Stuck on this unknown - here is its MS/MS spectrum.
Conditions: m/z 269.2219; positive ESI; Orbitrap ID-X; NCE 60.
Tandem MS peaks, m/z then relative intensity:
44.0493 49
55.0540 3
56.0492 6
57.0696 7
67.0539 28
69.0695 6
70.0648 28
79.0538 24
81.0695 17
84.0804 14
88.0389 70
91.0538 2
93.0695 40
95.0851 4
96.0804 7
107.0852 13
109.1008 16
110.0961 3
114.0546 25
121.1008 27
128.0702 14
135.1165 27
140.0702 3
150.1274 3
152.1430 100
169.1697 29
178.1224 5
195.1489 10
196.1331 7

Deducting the [M+H]+ adduct from the precursor gives 269.2219 - 1.0073 = 268.2146 Da.
Formula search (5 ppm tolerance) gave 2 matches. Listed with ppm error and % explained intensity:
C15H28N2O2 -1.7 ppm, 99%
C8H25FN8O +4.1 ppm, 22%
Note: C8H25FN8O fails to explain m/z 152.1430, but C15H28N2O2 accounts for it as C10H18N+.
With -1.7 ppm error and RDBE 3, C15H28N2O2 fits the fragments better than the alternatives.
Fragment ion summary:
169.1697 C10H21N2+, loss of C5H8O2 (Boc group as isobutene + CO2)
152.1430 C10H18N+, loss of C5H11NO2
93.0695 C7H9+, loss of C8H20N2O2
88.0389 C3H6NO2+, loss of C12H23N
70.0648 C4H8N+, loss of C11H21NO2
67.0539 C5H7+, loss of C10H22N2O2
44.0493 C2H6N+, loss of C13H23NO2
Assign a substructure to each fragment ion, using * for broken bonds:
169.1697 *N1CCCC2(CCCC(N)C2)C1
Output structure C1CC(N)CC2(C1)CCCN(C(=O)OC(C)(C)C)C2, formula C15H28N2O2.
